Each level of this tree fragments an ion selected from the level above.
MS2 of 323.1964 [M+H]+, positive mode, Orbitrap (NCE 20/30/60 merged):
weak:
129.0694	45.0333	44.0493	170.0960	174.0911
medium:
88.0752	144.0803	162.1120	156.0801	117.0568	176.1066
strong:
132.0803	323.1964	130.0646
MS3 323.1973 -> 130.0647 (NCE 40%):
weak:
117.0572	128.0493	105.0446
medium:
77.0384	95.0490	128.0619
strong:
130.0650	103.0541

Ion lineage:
C17H27N2O4+ -(C8H19NO4)-> C9H8N+
{"formula": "C17H26N2O4", "smiles": "COCC(O)CN(CCO)CC(O)Cn1ccc2ccccc21", "name": "1-[(2-HYDROXY-3-METHOXYPROPYL)(2-HYDROXYETHYL)AMINO]-3-(1H-INDOL-1-YL)PROPAN-2-OL"}
